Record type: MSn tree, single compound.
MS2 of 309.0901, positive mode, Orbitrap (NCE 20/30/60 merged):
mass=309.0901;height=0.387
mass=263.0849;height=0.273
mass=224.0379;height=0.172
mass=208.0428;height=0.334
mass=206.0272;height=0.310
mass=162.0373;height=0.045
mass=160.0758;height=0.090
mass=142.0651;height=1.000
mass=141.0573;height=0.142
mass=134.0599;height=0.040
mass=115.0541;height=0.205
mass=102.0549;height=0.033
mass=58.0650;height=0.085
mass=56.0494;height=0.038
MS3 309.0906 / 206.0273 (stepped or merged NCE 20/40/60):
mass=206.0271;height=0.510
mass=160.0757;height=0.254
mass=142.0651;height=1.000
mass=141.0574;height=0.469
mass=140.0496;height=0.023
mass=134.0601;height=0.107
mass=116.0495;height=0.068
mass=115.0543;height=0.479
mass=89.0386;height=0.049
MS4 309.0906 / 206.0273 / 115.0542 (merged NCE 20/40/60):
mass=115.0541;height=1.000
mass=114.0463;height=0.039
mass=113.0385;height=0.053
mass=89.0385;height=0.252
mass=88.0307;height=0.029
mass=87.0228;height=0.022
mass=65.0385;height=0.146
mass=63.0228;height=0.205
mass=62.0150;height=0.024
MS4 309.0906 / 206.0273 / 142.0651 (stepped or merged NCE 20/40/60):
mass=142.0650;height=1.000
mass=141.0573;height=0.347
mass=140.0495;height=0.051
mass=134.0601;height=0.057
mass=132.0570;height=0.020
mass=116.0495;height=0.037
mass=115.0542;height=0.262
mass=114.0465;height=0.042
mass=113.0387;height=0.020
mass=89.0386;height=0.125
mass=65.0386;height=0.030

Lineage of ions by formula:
C14H17N2O4S+, minus C4H9NO2 gives C10H8NO2S+, minus O2S gives C10H8N+
adduct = [M+H]+
formula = C14H16N2O4S
smiles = Cc1cc(S(=O)(=O)N(C)C(C)C(=O)O)c2ncccc2c1
name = (2S)-2-(N-methyl-6-methylquinoline-8-sulfonamido)propanoic acid
